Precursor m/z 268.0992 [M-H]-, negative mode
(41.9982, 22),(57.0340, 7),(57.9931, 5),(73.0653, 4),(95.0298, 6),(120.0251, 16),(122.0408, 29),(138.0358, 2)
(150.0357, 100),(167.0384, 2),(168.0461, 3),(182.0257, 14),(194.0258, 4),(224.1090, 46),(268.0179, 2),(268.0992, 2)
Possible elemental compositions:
C13H16FNO4 (+0.5 ppm), C14H12FN5 (-4.4 ppm), C8H20ClN5OS (-4.6 ppm); 12 CHNOPSFCl formulas within 5 ppm
Formula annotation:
C13H16FNO4
Note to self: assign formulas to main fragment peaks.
224.1090 C12H15FNO2-, 150.0357 C8H5FNO-, 122.0408 C7H5FN-, 120.0251 C7H3FN-, 41.9982 CNO-
2D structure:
CC(C)(C)OC(=O)NC(C(=O)O)c1cccc(F)c1
Which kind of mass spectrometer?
Orbitrap ID-X
Energy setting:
stepped or merged NCE 15/20/60
